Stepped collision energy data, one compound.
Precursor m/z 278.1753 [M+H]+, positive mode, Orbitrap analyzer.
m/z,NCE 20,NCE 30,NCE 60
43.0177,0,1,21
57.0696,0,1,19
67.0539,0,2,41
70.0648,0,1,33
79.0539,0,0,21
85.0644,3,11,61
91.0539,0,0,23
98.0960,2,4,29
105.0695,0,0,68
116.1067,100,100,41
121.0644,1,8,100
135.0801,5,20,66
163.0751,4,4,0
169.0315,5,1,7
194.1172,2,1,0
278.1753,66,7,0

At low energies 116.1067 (C6H14NO+) dominates the spectrum; 121.0644 (C8H9O+) does so at high energies.
FRAGMENTS	135.0801 C9H11O+, 121.0644 C8H9O+, 116.1067 C6H14NO+, 105.0695 C8H9+, 98.0960 C6H12N+, 91.0539 C7H7+, 85.0644 C5H9O+, 79.0539 C6H7+
FORMULA	C16H23NO3
SMILES	C(Cc1cccc(OC)c1)C(=O)N(C)CC1CCCO1
